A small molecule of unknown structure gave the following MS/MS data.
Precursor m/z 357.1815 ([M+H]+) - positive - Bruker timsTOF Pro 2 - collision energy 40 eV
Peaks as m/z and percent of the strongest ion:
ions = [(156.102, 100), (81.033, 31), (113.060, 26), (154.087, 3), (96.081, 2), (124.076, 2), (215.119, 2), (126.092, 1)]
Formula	C20H24N2O4
Smiles	COC(=O)C1CCN(CC(=O)N(Cc2ccco2)c2ccccc2)CC1
Name	methyl 1-({[(furan-2-yl)methyl](phenyl)carbamoyl}methyl)piperidine-4-carboxylate
